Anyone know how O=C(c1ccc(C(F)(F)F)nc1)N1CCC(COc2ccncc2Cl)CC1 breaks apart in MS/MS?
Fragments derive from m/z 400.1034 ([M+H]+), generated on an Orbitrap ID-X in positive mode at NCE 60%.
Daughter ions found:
30-100%	130.006,174.017
5-30%	91.054,164.033
0-5%	81.070,84.081,146.022
